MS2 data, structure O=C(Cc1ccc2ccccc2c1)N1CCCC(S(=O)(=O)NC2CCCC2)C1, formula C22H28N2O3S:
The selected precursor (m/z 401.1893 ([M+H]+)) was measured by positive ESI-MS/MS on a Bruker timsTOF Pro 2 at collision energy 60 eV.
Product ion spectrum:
mzs = [84.081,115.055,141.071];
intensities = [32,16,100];
ann = ["C5H10N+","","C11H9+"]
CCS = 198.4
